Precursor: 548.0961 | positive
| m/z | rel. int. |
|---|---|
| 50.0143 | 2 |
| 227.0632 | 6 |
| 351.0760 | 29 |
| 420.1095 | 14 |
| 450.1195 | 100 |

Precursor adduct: [M+H]+. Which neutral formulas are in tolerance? C24H14FN7O8 (+0.1 ppm), C23H20F2N5O5PS (-0.5 ppm), C29H20Cl2F5N (-0.9 ppm), C17H20F3N3O14 (-1.7 ppm), C26H21Cl2F6NO (-3.0 ppm); 329 CHNOPSFCl formulas within 5 ppm. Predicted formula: C23H20F2N5O5PS. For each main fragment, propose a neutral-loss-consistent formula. 450.1195 C23H18F2N5OS+. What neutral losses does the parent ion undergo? H3O4P (phosphoric acid) to 450.1195. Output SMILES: CC(c1nc(-c2ccc(C#N)cc2)cs1)C(Cn1cncn1)(OCOP(=O)(O)O)c1ccc(F)cc1F. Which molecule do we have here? Fosravuconazole. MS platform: Orbitrap ID-X. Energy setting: 15% (normalized).
